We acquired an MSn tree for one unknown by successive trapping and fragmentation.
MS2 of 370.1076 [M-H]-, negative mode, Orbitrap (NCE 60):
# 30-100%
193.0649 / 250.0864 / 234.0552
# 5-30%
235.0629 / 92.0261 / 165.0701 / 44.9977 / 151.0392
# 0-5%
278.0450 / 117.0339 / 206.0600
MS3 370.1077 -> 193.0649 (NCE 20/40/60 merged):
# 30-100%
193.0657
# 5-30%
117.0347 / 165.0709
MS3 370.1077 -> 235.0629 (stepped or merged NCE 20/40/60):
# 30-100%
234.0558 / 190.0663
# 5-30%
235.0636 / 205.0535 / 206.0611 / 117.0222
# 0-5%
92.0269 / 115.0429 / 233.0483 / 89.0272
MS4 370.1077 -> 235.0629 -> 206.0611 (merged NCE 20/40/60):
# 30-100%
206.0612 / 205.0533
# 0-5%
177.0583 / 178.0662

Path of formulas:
C23H16NO4- -(C9H7NO3)-> C14H9O-
C23H16NO4- -(C8H7O2)-> C15H9NO2- -(CHO)-> C14H8NO-
Neutral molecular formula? C23H17NO4
Is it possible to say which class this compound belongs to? Isoflavonoids
Which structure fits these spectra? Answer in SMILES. COc1cccc(C(=O)Nc2oc3ccccc3c(=O)c2-c2ccccc2)c1
